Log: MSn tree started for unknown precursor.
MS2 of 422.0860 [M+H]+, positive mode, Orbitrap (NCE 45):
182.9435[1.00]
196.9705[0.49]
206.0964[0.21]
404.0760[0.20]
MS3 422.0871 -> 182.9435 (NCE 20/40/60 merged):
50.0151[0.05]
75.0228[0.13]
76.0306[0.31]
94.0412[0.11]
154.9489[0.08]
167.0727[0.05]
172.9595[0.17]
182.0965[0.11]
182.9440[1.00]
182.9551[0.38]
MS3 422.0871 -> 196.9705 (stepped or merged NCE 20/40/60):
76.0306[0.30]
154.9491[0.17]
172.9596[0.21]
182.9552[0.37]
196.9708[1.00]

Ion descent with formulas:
C22H21BrN3O+ -(C15H17N3)-> C7H4BrO+
C22H21BrN3O+ -(C15H15NO)-> C7H6BrN2+
1. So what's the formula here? C22H20BrN3O
2. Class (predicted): Organoheterocyclic compounds / Dihydroisoquinolines
3. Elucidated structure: CC1(C)Cc2c(ccc3ccccc23)C(NNC(=O)c2ccc(Br)cc2)=N1
4. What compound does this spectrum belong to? 4-bromo-N'-(2,2-dimethyl-1,2-dihydrobenzo[f]isoquinolin-4-yl)benzohydrazide
